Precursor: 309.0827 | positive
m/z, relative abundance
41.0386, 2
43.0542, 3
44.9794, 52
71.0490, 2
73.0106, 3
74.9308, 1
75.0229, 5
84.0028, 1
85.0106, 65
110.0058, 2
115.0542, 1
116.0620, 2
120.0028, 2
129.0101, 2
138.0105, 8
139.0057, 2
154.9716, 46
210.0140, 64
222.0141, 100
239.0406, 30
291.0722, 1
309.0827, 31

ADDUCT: [M+H]+
FORMULA: C15H17ClN2OS
FRAGMENTS: 239.0406 C11H12ClN2S+; 222.0141 C11H9ClNS+; 210.0140 C10H9ClNS+; 75.0229 C6H3+; 43.0542 C3H7+
CLASS: Organoheterocyclic compounds > Azoles > Thiazoles
SMILES: CCCC(=O)NCCc1csc(-c2ccc(Cl)cc2)n1
NAME: Azoramide
INSTRUMENT: Orbitrap ID-X, MSn scans merged into one pseudo-MS2
COLLISION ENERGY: NCE 20/30/40/60 merged
